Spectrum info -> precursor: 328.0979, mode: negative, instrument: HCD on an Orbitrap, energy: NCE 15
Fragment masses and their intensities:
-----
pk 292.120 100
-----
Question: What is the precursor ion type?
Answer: [M+Cl]-
Question: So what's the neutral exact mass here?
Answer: 293.1277
Question: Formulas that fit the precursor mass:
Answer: C10H20ClF4N3 (+1.1 ppm), C16H15N5O (+2.9 ppm), C8H16F5N5O (+3.4 ppm), C10H17F2N5O3 (-4.9 ppm); 13 CHNOPSFCl formulas within 5 ppm
Question: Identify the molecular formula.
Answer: C16H15N5O
Question: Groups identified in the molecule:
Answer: amide, pyridine, pyrazole
Question: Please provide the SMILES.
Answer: Cc1cc(NC(=O)c2cncc(-c3cnn(C)c3)c2)ccn1
